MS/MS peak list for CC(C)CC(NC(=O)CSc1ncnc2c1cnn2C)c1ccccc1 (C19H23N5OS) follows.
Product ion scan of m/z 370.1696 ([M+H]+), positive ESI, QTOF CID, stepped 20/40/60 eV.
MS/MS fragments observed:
MAJOR, 30-100%: 91.0549 [C7H7+]	179.0397 [C7H7N4S+]	207.0349 [C8H7N4OS+]
MODERATE, 5-30%: 105.0705 [C8H9+]	133.0516 [C6H5N4+]	224.0612 [C8H10N5OS+]
MINOR, 0-5%: 147.1176 [C11H15+]	370.1708 [C19H24N5OS+]
Collision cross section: 195.9
